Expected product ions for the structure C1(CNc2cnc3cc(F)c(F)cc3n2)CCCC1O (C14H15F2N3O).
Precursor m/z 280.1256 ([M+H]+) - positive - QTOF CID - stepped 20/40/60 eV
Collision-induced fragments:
77.0391;0.05 (C6H5+) | 79.0548;0.20 (C6H7+) | 81.0704;0.34 (C6H9+) | 88.0186;0.07 | 138.0152;0.15 | 140.0313;0.02 | 155.0421;0.02 | 165.0261;0.89 (C8H3F2N2+) | 166.0230;0.23 | 167.0419;0.15 (C8H5F2N2+) | 182.0528;0.52 (C8H6F2N3+) | 194.0528;0.92 (C9H6F2N3+) | 262.1155;1.00 (C14H14F2N3+) | 280.1259;0.77 (C14H16F2N3O+)
